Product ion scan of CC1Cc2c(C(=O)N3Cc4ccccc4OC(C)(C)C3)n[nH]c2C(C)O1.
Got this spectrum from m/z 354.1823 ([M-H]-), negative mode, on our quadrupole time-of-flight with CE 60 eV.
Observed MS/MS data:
S, above 30% of base peak: m/z 107.0618
M, 5-30%: m/z 185.0424, 204.1152
W, below 5%: m/z 80.0510, 185.0568, 186.0503
